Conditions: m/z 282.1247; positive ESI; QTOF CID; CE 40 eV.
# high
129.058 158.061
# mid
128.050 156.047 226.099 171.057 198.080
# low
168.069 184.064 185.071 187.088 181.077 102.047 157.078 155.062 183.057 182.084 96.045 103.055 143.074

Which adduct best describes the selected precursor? [M+H]+. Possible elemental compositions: C16H15N3O2 (+3.5 ppm), C13H19ClF3N (+5.7 ppm), C8H19N5O4S (+5.9 ppm), C11H15F4N3O (+8.2 ppm); 21 CHNOPSFCl formulas within 10 ppm. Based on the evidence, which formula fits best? C16H15N3O2. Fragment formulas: 226.099 C13H12N3O+; 198.080 C12H10N2O+; 171.057 C10H7N2O+; 168.069 C11H8N2+; 158.061 C10H8NO+; 156.047 C10H6NO+; 129.058 C9H7N+; 128.050 C9H6N+. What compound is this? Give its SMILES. Cc1cc(CN(C)C(=O)c2cccc3ncccc23)no1.
